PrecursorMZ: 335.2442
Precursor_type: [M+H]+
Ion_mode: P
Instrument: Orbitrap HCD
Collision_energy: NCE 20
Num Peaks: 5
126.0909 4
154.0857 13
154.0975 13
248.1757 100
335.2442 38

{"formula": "C18H30N4O2", "smiles": "C(=O)(Cn1nc(C)cc1C)NCC1(N2CCOCC2)CCCCC1"}
